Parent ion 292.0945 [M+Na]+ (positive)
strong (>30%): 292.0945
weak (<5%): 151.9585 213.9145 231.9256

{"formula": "C16H15NO3", "rdbe": "10", "instrument": "Orbitrap ID-X", "collision_energy": "NCE 20"}
